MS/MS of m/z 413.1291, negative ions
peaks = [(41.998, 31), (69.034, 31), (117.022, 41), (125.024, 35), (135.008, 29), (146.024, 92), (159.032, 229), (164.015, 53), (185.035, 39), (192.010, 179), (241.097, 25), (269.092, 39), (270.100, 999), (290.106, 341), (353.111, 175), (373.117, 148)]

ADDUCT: [M-H]-
NEUTRAL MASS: 414.1378
CANDIDATE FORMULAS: C13H28ClN6O3PS (-1.4 ppm), C17H20F6N2O3 (-3.5 ppm), C15H22F4N4O3S (+3.6 ppm), C11H21F3N10S2 (+4.7 ppm); 92 CHNOPSFCl formulas within 5 ppm
FORMULA: C17H20F6N2O3
DIAGNOSTIC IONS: 41.998 = cyanate
CLASS: Benzenoids > Benzene and substituted derivatives > Benzoic acids and derivatives
SMILES: C1CCC(CNC(=O)c2cc(OCC(F)(F)F)ccc2OCC(F)(F)F)NC1
NAME: flecainide
INSTRUMENT: Orbitrap ID-X, MSn scans merged into one pseudo-MS2
COLLISION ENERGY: stepped or merged NCE 15/20/40/60
